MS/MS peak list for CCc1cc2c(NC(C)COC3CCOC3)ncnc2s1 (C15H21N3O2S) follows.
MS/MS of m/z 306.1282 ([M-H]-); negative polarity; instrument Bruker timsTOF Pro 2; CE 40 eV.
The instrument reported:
136.022 45
150.025 23
163.020 17
176.028 29
176.041 14
177.049 27
178.045 99
188.028 30
189.037 15
191.064 52
203.051 25
206.075 28
216.061 16
218.077 100
234.070 27
236.088 22
Collision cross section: 177.8
